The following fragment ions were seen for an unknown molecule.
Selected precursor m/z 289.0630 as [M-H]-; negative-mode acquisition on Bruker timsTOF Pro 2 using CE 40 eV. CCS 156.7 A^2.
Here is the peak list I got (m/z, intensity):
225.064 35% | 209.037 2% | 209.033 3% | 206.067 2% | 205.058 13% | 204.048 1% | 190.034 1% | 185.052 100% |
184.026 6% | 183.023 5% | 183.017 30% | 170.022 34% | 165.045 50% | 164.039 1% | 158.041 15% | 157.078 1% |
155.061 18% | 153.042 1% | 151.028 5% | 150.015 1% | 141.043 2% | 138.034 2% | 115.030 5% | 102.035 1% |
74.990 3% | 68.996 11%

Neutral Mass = 290.0701
Formula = C12H13F3N2OS
Rdbe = 6
Groups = aniline nitrogen; nitrile; benzene ring; trifluoromethyl
Smiles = CC(CNc1cc(C#N)ccc1C(F)(F)F)S(C)=O
